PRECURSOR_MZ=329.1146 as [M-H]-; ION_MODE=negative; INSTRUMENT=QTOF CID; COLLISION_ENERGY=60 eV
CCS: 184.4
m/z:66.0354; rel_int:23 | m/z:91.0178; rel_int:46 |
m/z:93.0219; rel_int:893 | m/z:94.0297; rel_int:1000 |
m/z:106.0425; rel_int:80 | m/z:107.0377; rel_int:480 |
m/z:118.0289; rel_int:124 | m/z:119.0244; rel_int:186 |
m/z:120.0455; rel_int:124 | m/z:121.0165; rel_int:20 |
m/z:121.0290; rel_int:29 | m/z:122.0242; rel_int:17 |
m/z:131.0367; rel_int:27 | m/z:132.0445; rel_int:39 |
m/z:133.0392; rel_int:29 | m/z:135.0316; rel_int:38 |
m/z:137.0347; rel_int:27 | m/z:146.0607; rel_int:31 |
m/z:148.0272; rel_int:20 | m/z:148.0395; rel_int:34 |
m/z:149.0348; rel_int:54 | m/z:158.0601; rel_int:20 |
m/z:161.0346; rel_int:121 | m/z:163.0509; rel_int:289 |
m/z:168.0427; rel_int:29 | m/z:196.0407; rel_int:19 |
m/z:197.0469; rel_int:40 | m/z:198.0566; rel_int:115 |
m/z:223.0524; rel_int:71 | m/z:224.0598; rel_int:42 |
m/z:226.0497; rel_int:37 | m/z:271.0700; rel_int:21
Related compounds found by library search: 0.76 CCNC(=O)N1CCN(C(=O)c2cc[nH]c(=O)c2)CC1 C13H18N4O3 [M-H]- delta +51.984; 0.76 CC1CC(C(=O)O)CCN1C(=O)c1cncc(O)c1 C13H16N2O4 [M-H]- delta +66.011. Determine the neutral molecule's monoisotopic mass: 330.1216. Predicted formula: C17H18N2O5. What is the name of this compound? N-[(1,3-dioxaindan-5-yl)methyl]-5-hydroxy-N-(2-methoxyethyl)pyridine-2-carboxamide. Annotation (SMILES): COCCN(Cc1ccc2c(c1)OCO2)C(=O)c1ccc(O)cn1.
